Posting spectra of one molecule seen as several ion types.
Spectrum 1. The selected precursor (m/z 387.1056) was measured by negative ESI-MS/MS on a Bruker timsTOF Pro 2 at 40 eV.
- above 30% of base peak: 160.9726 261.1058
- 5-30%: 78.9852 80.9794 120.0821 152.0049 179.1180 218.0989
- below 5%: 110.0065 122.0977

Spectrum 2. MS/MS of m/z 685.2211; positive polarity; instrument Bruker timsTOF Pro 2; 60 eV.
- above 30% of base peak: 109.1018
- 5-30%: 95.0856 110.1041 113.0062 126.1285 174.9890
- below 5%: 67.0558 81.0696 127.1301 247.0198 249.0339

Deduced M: 342.1074 from 387.1056 as [M+HCOO]-, 342.1069 from 685.2211 as [2M+H]+.
Neutral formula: C15H22N2O3S2
Exercise: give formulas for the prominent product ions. from the [2M+H]+ precursor, 247.0198 C8H11N2O3S2+; 174.9890 C6H7O2S2+; 126.1285 C8H16N+; 109.1018 C8H13+; 95.0856 C7H11+
Structure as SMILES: CS(=O)(=O)c1ccc(CNC(=O)NCC2CCCC23CC3)s1
